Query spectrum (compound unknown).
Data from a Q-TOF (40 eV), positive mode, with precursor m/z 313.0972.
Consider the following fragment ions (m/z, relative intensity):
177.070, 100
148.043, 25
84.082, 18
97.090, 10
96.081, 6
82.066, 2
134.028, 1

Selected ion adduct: [M+H]+
Which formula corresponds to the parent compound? C12H16N4O4S
So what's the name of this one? 1-{[3-(furan-2-yl)-1,2,4-oxadiazol-5-yl]methyl}piperidine-4-sulfonamide
SMILES: NS(=O)(=O)C1CCN(Cc2nc(-c3ccco3)no2)CC1
